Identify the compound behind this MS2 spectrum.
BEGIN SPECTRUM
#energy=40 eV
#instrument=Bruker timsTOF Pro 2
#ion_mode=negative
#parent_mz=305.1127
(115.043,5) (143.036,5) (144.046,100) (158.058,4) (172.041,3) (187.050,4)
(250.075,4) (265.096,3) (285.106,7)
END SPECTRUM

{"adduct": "[M-H]-", "formula": "C16H16F2N2O2", "smiles": "CC1CCC(F)(F)CN1C(=O)c1cc2ccccc2c(=O)[nH]1"}
